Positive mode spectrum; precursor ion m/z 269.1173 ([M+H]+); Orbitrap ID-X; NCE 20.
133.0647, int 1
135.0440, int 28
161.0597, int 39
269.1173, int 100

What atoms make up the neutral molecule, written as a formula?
C17H16O3
Exercise: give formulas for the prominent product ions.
161.0597 C10H9O2+, 135.0440 C8H7O2+
Telltale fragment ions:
135.0440 = methylenedioxybenzyl or methoxybenzoyl
Chemotaxonomic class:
Phenylpropanoids and polyketides > Linear 1,3-diarylpropanoids > Chalcones and dihydrochalcones
Inferred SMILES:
COc1ccc(C=CC(=O)c2ccc(OC)cc2)cc1
What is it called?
4,4'-Dimethoxychalcone
